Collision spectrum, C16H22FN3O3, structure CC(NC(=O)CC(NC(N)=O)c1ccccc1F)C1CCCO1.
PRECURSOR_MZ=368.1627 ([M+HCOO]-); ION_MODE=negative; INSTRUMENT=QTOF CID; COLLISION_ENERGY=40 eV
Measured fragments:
95.030:10
109.046:4
117.034:3
120.045:9
121.046:21
122.061:4
143.037:3
144.045:28
156.102:14
164.052:18
242.119:100
259.146:2
262.125:92
Ion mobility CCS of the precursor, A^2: 185.4
